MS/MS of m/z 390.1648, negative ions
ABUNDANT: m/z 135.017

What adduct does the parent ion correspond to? [M+HCOO]-
Which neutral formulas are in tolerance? C16H22F3N3O2 (+0.5 ppm), C17H26F2NO2P (-0.9 ppm), C15H27ClF3NO2 (-4.8 ppm); 46 CHNOPSFCl formulas within 10 ppm
Formula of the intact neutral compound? C16H22F3N3O2
Precursor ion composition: C17H23F3N3O4-
Fragment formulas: 135.017 C4H2F3N2-
What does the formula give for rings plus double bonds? 6
Canonical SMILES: O=C(N1CCCC(n2ccc(C(F)(F)F)n2)C1)C1(O)CCCCC1
Which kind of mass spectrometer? Bruker timsTOF Pro 2
Collision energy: 60 eV
CCS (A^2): 200.2
